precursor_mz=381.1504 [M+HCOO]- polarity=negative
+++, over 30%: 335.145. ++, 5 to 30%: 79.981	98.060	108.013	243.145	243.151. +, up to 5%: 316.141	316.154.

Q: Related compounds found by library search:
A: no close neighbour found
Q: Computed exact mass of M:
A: 336.1508
Q: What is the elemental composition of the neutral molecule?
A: C17H24N2O3S
Q: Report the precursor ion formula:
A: C18H25N2O5S-
Q: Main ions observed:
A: 335.145 C17H23N2O3S-; 243.151 C15H19N2O-; 108.013 C2H6NO2S-; 98.060 C5H8NO-; 79.981 H2NO2S-
Q: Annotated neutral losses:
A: CH2O2 (formic acid from the adduct) to 335.145
Q: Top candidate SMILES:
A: CCS(=O)(=O)N1CCC(C(=O)NC2CCc3ccccc32)CC1
Q: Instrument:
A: Bruker timsTOF Pro 2
Q: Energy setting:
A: 20/40/60 eV combined
Q: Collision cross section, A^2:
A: 192.8
